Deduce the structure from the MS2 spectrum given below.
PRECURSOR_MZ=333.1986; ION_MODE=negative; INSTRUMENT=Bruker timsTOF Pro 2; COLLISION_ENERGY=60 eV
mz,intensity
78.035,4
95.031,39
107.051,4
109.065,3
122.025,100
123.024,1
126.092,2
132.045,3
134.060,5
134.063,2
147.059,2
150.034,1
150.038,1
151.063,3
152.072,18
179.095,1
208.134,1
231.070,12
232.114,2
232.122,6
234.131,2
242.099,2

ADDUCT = [M-H]-
FORMULA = C19H27FN2O2
SMILES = CC(C)(C)NC(=O)CC1(C(=O)NCc2ccc(F)cc2)CCCC1
